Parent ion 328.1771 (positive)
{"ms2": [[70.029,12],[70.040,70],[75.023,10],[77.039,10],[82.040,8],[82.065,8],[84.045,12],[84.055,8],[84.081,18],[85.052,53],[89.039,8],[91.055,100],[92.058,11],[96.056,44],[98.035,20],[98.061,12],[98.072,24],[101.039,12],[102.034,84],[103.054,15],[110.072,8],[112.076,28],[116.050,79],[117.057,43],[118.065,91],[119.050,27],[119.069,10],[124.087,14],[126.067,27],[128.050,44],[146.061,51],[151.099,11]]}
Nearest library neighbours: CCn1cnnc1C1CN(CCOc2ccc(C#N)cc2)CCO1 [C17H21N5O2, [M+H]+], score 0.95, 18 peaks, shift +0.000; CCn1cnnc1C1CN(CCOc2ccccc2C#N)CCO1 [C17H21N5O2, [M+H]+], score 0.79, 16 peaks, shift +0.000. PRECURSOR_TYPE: [M+H]+. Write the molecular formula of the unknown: C17H21N5O2. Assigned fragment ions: 118.065 C8H8N+; 102.034 C7H4N+; 91.055 C7H7+. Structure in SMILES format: CCn1cnnc1C1CN(CCOc2cccc(C#N)c2)CCO1. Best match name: 3-{2-[2-(4-ethyl-4H-1,2,4-triazol-3-yl)morpholin-4-yl]ethoxy}benzonitrile. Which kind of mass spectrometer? Bruker timsTOF Pro 2. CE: 60 eV. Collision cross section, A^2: 178.2.
